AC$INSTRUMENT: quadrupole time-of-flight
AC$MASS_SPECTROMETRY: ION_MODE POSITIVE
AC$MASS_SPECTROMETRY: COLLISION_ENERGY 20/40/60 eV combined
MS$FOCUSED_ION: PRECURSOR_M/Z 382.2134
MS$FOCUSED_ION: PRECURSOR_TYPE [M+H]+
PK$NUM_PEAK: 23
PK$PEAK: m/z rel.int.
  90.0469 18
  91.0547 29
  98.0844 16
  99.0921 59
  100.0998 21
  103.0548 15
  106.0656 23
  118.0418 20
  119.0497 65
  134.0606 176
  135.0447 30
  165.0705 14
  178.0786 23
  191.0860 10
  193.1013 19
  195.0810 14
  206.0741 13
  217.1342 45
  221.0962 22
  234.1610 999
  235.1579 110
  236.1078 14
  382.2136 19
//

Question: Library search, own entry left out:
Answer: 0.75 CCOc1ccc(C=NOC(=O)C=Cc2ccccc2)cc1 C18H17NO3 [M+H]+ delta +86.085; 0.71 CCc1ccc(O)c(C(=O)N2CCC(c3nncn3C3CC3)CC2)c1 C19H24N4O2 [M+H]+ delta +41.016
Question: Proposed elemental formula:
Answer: C22H27N3O3
Question: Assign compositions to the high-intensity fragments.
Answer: 234.1610 C13H20N3O+; 217.1342 C13H17N2O+; 134.0606 C8H8NO+; 119.0497 C8H7O+; 99.0921 C5H11N2+
Question: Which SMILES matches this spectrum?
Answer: CN1CCN(Cc2cccc(C(=O)NC(C)(C(=O)O)c3ccccc3)c2)CC1
